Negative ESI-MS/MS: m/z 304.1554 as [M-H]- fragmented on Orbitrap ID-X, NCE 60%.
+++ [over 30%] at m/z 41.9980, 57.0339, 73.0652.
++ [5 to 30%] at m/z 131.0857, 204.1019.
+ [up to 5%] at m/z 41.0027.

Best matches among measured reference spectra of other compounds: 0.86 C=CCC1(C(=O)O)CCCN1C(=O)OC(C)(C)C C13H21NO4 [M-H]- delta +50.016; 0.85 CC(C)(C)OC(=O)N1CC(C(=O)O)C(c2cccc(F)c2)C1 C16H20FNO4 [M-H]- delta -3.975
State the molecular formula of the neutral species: C17H23NO4
Which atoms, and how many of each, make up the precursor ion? C17H22NO4-
Canonical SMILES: Cc1ccc(C2CN(C(=O)OC(C)(C)C)CC2C(=O)O)cc1
